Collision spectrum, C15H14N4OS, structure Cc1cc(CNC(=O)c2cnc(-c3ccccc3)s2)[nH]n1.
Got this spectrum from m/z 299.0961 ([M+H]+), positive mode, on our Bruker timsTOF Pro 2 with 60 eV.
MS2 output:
77.039 -> I=0.07 (C6H5+)
89.039 -> I=0.06
95.061 -> I=0.35 (C5H7N2+)
104.050 -> I=0.04
116.050 -> I=0.29
133.011 -> I=0.17
160.022 -> I=1.00 (C9H6NS+)
162.037 -> I=0.11 (C9H8NS+)
